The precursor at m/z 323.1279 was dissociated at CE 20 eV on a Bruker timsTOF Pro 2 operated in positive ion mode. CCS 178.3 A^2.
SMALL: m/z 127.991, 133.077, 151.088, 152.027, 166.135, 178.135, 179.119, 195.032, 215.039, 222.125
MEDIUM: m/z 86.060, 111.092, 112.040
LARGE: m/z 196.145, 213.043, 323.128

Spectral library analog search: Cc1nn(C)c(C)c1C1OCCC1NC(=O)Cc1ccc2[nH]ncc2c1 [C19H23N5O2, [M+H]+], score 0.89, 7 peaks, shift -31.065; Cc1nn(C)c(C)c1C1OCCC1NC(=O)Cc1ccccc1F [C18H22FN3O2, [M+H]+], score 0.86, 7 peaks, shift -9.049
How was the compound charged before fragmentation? [M+H]+
Monoisotopic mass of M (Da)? 322.1197
Formulas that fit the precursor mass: C8H18F4N6OS (+2.3 ppm), C15H19ClN4O2 (+3.0 ppm), C12H22F4O3S (-6.1 ppm); 58 CHNOPSFCl formulas within 10 ppm
What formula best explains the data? C15H19ClN4O2
Key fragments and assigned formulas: 213.043 C9H10ClN2O2+, 196.145 C10H18N3O+, 112.040 C5H6NO2+, 111.092 C6H11N2+, 86.060 C4H8NO+
What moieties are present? amide, pyrazole, aryl chloride
Assigned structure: c1c(Cl)c[nH]c1C(=O)NC1CCOC1c1c(C)nn(C)c1C
